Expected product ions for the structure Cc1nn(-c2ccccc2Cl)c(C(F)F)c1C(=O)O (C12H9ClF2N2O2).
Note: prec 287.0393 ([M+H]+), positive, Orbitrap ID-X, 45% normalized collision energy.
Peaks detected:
> 30 %: 147.048 151.018 182.017 188.075 [C11H9FN2+] 193.053 [C10H10ClN2+] 203.037 [C11H8ClN2+] 223.044 [C11H9ClFN2+] 287.040 [C12H10ClF2N2O2+] | 5–30 %: 152.026 168.068 183.012 187.067 [C11H8FN2+] 203.018 219.032 [C11H8ClN2O+] 243.050 [C11H10ClF2N2+] 247.027 [C12H8ClN2O2+]
